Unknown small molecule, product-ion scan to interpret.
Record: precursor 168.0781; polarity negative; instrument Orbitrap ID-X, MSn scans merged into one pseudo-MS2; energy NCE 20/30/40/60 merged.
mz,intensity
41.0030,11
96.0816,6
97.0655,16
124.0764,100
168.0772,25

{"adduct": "[M-H]-", "fragments": "41.0030 C2HO-", "formula": "C7H11N3O2", "groups": "carboxylic acid", "smiles": "Cc1nnc(CCC(=O)O)n1C"}
